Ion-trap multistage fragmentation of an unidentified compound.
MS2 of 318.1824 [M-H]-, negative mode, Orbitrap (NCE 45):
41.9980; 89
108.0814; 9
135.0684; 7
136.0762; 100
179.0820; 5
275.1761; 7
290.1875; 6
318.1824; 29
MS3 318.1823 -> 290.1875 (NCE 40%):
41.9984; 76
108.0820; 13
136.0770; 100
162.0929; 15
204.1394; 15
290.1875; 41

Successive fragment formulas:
C17H24N3O3- -(CO)-> C16H24N3O2-
1. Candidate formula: C17H25N3O3
2. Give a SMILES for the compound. CC(C)CC1C(=O)NCCN1C(=O)c1cc(C(C)C)[nH]c(=O)c1
